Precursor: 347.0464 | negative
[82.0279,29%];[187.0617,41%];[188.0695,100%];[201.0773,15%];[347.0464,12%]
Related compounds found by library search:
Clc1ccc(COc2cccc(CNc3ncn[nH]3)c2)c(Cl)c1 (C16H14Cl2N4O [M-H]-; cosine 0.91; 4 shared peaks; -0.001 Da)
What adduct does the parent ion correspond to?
[M-H]-
Which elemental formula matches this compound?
C16H14Cl2N4O
What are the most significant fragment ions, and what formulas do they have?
201.0773 C10H9N4O-, 188.0695 C9H8N4O-, 187.0617 C9H7N4O-, 82.0279 C2H2N4-
Which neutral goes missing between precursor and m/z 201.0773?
C6H4Cl2
Annotated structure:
Clc1cccc(Cl)c1COc1cccc(CNc2ncn[nH]2)c1
MS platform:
Orbitrap ID-X
Which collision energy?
30% (normalized)
